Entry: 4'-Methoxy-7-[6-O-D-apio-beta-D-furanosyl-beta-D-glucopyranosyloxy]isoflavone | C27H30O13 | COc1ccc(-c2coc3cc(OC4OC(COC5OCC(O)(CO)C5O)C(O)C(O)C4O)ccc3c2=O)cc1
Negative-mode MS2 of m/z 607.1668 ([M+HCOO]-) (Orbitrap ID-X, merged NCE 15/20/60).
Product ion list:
strong (>30%): 252.0415 267.0649
weak (<5%): 293.0864
